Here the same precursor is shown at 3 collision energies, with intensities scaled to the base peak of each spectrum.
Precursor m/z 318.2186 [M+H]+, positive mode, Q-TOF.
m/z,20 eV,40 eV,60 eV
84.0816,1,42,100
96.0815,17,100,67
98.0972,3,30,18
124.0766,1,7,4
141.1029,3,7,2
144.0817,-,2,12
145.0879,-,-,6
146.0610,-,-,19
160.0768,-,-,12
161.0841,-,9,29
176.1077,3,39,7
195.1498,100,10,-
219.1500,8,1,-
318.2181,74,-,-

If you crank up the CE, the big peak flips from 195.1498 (C11H19N2O+) to 84.0816 (C5H10N+).
FORMULA	C18H27N3O2
SMILES	N1(CC(=O)N2CCCC2)CCC(Nc2ccccc2OC)CC1
